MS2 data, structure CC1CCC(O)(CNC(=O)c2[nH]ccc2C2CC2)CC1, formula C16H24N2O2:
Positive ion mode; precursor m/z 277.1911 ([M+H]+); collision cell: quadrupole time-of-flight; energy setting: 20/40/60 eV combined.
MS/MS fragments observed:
strong (>30%): 106.0660 126.1290 134.0611 163.0876 259.1815
medium (5-30%): 77.0393 79.0547 109.1018
Collision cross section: 165.6
